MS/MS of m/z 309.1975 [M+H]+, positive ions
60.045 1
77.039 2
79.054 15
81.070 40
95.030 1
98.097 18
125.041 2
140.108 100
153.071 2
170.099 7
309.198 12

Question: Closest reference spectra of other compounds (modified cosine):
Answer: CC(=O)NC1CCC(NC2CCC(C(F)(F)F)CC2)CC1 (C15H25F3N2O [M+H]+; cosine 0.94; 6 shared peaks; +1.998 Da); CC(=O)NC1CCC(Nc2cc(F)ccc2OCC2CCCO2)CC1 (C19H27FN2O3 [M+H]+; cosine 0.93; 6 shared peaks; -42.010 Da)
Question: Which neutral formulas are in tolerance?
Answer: C17H25FN2O2 (+0.7 ppm), C10H22F2N8O (+5.7 ppm), C9H24N8O4 (-5.9 ppm); 15 CHNOPSFCl formulas within 10 ppm
Question: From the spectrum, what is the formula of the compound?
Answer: C17H25FN2O2
Question: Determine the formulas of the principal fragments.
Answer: 140.108 C8H14NO+, 98.097 C6H12N+, 81.070 C6H9+
Question: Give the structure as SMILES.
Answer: CC(=O)NC1CCC(NC(C)COc2ccc(F)cc2)CC1
Question: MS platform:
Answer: Bruker timsTOF Pro 2
Question: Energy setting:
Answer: stepped 20/40/60 eV
Question: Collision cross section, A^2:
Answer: 184.1
